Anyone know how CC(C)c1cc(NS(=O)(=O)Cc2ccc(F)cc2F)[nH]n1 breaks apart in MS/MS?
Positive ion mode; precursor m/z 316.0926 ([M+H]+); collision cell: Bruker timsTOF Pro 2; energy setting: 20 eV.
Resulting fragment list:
**TALL** 127.036 [C7H5F2+], 172.055, 252.131
**MEDIUM** 138.103, 174.050, 232.125, 316.093 [C13H16F2N3O2S+]
**SHORT** 130.008 [C3H4N3OS+], 298.084 [C13H14F2N3OS+]
Ion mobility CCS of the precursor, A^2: 165.3
